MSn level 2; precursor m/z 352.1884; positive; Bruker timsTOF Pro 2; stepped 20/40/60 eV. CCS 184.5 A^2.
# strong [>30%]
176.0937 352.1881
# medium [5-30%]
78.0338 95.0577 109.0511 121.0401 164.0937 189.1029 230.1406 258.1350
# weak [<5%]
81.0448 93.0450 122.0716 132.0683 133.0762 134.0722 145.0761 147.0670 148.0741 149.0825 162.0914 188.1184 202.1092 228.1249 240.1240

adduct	[M+H]+
neutral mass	351.1808
formula	C18H21N7O
rdbe	12
smiles	Cc1nc2ncnn2c(N2CCC(C(=O)Nc3cccnc3)CC2)c1C
name	1-{5,6-dimethyl-[1,2,4]triazolo[1,5-a]pyrimidin-7-yl}-N-(pyridin-3-yl)piperidine-4-carboxamide
